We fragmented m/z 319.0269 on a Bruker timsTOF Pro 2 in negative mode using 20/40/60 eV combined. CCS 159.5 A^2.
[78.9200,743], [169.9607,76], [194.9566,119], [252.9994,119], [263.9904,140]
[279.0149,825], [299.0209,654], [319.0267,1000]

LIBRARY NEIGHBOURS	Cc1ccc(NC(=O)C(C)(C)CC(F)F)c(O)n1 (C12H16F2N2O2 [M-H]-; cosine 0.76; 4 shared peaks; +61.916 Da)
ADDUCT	[M-H]-
NEUTRAL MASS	320.0336
FORMULA	C12H15BrF2N2O
SMILES	Brc1cncc(C(=O)NC(C)(C)C(C)(F)F)c1C
NAME	5-bromo-N-(3,3-difluoro-2-methylbutan-2-yl)-4-methylpyridine-3-carboxamide
